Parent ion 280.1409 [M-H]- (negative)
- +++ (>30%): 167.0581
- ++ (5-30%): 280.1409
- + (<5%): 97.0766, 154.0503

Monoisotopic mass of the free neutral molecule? 281.1488. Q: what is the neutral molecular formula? C12H19N5O3. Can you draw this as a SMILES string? CC(C)(C)n1nnc(C(=O)N2CCCCC2C(=O)O)n1. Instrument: Orbitrap ID-X. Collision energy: NCE 20.
